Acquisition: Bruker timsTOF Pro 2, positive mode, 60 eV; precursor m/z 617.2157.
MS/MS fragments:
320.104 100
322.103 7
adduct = [2M+Na]+
formula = C13H19N3O3S
precursor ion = C26H38N6NaO6S2+
